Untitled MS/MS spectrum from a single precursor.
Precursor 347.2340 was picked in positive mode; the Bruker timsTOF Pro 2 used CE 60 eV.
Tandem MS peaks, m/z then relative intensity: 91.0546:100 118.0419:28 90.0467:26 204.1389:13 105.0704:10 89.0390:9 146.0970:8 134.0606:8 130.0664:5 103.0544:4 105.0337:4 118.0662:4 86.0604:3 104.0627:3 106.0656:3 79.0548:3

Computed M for [M+H]+: 347.2340 - 1.0073 = 346.2267
Filtering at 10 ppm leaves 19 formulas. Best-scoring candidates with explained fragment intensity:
C20H30N2O3 +3.1 ppm, 100%
C18H27FN6 -4.0 ppm, 82%
C15H28F2N6O -7.3 ppm, 79%
C13H27FN8O2 +7.6 ppm, 79%
C25H30O -8.5 ppm, 81%
Chosen: C20H30N2O3. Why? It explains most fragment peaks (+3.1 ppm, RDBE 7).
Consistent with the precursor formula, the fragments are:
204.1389 C13H18NO+, loss of C7H13NO2
146.0970 C10H12N+, loss of C10H19NO3
134.0606 C8H8NO+, loss of C12H23NO2
118.0419 C8H6O+, loss of C12H25N2O2
91.0546 C7H7+, loss of C13H24N2O3; benzyl/tropylium
90.0467 C7H6+, loss of C13H25N2O3
89.0390 C7H5+, loss of C13H26N2O3
Structure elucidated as CC1CN(C(=O)c2ccc(CNC3CCOCC3C)cc2)CC(C)O1; its formula is C20H30N2O3.
